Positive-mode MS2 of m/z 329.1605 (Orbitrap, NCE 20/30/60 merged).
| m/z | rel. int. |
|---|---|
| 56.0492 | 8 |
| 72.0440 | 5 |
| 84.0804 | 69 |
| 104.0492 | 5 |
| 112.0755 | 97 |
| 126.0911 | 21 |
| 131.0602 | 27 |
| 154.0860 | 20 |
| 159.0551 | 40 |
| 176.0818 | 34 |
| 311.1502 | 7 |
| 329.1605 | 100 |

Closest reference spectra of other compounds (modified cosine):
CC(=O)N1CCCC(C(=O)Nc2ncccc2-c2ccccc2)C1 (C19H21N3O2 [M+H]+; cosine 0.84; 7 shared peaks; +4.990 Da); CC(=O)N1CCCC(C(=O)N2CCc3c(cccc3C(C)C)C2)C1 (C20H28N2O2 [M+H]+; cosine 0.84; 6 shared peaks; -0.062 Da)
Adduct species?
[M+H]+
Determine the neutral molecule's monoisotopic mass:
328.1535
Anyone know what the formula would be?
C17H20N4O3
Assign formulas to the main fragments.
176.0818 C9H10N3O+, 159.0551 C9H7N2O+, 154.0860 C8H12NO2+, 131.0602 C8H7N2+, 126.0911 C7H12NO+, 112.0755 C6H10NO+, 84.0804 C5H10N+, 56.0492 C3H6N+
Identify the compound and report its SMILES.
CC(=O)N1CCC(C(=O)NCc2nccnc2-c2ccco2)CC1
